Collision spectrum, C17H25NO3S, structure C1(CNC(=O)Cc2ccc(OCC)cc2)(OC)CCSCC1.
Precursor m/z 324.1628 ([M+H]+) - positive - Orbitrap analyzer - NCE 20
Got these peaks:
over 30%: 130.0681 [C6H12NS+] / 292.1368 [C16H22NO2S+]
5 to 30%: 113.0415 [C6H9S+] / 135.0801 [C9H11O+]
